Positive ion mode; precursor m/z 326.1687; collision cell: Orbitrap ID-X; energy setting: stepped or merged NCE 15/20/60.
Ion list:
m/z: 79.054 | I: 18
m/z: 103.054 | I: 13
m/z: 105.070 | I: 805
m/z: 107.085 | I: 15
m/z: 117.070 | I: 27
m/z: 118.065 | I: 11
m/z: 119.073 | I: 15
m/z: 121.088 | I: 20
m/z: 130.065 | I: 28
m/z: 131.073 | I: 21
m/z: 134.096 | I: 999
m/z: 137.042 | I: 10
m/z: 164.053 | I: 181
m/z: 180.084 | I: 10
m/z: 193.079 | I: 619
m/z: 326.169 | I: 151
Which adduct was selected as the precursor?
[M+H]+
What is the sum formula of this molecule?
C19H23N3S
Tentative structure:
Cc1cccc(N2CN(CCc3ccccc3)CNC2=S)c1C
Title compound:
1-(2,3-dimethylphenyl)-5-(2-phenylethyl)-1,3,5-triazinane-2-thione
